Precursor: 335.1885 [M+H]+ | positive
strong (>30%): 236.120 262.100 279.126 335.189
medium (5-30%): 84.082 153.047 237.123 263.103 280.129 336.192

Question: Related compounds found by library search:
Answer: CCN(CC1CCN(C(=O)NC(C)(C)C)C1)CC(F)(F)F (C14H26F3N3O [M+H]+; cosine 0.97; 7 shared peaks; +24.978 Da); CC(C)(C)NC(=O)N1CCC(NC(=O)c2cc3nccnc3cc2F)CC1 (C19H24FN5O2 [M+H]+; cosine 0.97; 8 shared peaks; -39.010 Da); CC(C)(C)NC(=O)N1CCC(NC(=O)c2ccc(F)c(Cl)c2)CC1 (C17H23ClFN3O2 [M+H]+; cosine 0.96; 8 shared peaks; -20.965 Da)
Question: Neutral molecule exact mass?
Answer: 334.1805
Question: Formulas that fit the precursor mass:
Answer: C17H23FN4O2 (+2.2 ppm), C17H31FOS2 (+3.6 ppm), C16H27FO6 (+6.2 ppm), C15H31N2O2PS (-9.5 ppm); 32 CHNOPSFCl formulas within 10 ppm
Question: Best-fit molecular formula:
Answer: C17H23FN4O2
Question: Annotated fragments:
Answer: 279.126 C13H16FN4O2+; 262.100 C13H13FN3O2+; 236.120 C12H15FN3O+
Question: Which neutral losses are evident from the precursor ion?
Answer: C4H8 (butene) to 279.126
Question: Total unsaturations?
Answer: 8
Question: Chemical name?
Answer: N-tert-butyl-4-[(5-fluoro-1,3-benzoxazol-2-yl)amino]piperidine-1-carboxamide
Question: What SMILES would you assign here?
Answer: C1CN(C(=O)NC(C)(C)C)CCC1Nc1nc2cc(F)ccc2o1
Question: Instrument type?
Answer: Bruker timsTOF Pro 2
Question: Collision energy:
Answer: 20 eV
Question: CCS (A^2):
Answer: 179.3
